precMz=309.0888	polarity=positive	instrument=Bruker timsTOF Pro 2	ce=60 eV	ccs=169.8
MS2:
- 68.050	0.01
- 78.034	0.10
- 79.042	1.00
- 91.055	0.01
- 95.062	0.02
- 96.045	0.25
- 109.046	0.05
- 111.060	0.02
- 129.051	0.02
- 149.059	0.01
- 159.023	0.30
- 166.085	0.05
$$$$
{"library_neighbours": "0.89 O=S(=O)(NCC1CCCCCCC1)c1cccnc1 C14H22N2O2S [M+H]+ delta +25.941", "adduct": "[M+H]+", "neutral_mass": "308.0806", "formula": "C12H15F3N2O2S", "rdbe": "5", "smiles": "O=S(=O)(NC1CCC(C(F)(F)F)CC1)c1cccnc1", "name": "N-[4-(trifluoromethyl)cyclohexyl]pyridine-3-sulfonamide"}
